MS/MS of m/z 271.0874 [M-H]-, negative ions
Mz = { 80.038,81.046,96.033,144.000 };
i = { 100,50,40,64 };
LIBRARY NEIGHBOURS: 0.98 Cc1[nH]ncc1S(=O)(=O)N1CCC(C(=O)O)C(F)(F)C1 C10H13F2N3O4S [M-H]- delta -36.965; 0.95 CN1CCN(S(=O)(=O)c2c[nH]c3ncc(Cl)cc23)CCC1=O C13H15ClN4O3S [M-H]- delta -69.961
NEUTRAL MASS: 272.0943
FORMULA: C10H16N4O3S
FRAGMENTS: 144.000 C4H4N2O2S-, 81.046 C4H5N2-, 80.038 C4H4N2-
RDBE: 5
SMILES: Cc1[nH]ncc1S(=O)(=O)N(C)CC(=O)NC1CC1
INSTRUMENT: Bruker timsTOF Pro 2
COLLISION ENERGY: 40 eV
CCS: 154.5
